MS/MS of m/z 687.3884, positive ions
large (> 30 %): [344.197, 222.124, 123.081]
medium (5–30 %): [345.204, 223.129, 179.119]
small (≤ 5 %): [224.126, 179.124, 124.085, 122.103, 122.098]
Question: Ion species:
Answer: [2M+H]+
Question: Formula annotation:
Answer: C19H25N3O3
Question: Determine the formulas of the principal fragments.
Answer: 344.197 C19H26N3O3+, 222.124 C11H16N3O2+, 179.119 C10H15N2O+, 123.081 C8H11O+, 122.098 C8H12N+
Question: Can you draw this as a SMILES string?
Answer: Cc1cc(C(C)NC(=O)NCC(=O)NCCc2ccccc2)c(C)o1
Question: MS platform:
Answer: Bruker timsTOF Pro 2
Question: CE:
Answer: 20 eV
Question: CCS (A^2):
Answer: 258.4
